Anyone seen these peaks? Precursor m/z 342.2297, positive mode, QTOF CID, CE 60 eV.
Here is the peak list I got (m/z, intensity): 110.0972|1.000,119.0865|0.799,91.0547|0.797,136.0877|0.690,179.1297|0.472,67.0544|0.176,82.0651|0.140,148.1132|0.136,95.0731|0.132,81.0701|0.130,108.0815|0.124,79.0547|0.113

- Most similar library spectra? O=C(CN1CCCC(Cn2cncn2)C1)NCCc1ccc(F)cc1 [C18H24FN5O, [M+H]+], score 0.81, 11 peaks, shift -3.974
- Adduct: [M+H]+
- Formula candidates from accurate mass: C17H32N3O2P (-2.3 ppm), C19H27N5O (+2.5 ppm), C15H33ClFN3O2 (-6.2 ppm), C16H33F2NO2S (+7.1 ppm), C12H32N5O4P (+9.5 ppm); 17 CHNOPSFCl formulas within 10 ppm
- Molecular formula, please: C19H27N5O
- Assign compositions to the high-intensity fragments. 119.0865 C9H11+, 110.0972 C7H12N+, 91.0547 C7H7+
- Structural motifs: amide; tertiary amine; benzene ring; piperidine
- Compound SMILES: C(CNC(=O)CN1CCCC(Cn2cncn2)C1)c1ccccc1C
- Name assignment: N-[2-(2-methylphenyl)ethyl]-2-{3-[(1H-1,2,4-triazol-1-yl)methyl]piperidin-1-yl}acetamide
